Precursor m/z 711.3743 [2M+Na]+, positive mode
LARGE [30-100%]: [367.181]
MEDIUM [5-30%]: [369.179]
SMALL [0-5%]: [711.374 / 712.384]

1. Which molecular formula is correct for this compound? C20H28N2OS
2. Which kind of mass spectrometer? Bruker timsTOF Pro 2
3. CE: 20/40/60 eV combined
4. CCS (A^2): 274.9
